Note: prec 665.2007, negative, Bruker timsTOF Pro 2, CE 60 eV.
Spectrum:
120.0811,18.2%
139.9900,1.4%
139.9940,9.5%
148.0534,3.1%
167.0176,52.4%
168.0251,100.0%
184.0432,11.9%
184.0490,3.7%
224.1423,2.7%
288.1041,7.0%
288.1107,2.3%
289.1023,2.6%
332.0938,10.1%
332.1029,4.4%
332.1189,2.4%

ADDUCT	[2M-H]-
FORMULA	C17H19NO4S
SMILES	Cc1cccc(N(C)S(=O)(=O)c2ccc(CCC(=O)O)cc2)c1
NAME	3-{4-[methyl(3-methylphenyl)sulfamoyl]phenyl}propanoic acid
